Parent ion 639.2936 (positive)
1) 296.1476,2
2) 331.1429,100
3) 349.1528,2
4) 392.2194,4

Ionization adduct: [2M+Na]+
MONOISOTOPIC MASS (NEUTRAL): 308.1525
Which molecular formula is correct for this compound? C19H20N2O2
MS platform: Bruker timsTOF Pro 2
Which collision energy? 20 eV
CCS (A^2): 255.5
